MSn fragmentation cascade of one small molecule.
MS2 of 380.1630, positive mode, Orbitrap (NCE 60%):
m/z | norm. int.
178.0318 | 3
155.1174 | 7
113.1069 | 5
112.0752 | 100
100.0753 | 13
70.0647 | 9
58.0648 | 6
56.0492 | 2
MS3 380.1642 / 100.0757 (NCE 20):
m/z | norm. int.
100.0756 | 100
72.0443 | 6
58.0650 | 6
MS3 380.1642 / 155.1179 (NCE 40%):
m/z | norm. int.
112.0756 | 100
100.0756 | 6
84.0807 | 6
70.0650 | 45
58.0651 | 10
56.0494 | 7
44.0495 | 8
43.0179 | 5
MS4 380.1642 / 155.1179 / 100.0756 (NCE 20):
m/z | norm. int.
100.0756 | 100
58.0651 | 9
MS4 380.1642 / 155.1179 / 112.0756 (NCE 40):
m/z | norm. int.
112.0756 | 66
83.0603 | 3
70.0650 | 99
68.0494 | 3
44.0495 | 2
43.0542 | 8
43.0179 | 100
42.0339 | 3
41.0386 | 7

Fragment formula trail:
C18H26N3O4S+, minus C13H16N2O3S gives C5H10NO+
C18H26N3O4S+, minus C10H11NO3S gives C8H15N2O+, minus C3H5N gives C5H10NO+
C18H26N3O4S+, minus C10H11NO3S gives C8H15N2O+, minus C2H5N gives C6H10NO+
Q: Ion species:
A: [M+H]+
Q: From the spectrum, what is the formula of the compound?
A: C18H25N3O4S
Q: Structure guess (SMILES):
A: CC(=O)N1CCCN(CC(=O)Nc2sc3c(c2C(=O)OC)CCC3)CC1
